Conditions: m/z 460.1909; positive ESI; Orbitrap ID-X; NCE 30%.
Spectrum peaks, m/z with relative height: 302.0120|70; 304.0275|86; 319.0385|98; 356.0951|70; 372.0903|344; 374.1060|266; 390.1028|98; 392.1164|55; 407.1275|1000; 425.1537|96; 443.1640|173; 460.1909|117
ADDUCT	[M+H]+
FORMULA	C23H29N3O5S
SMILES	S(=O)(=O)(Nc1ccc(C(=O)N2CCCC2)cc1)c1ccc(OCCC(C)C)c(C(N)=O)c1
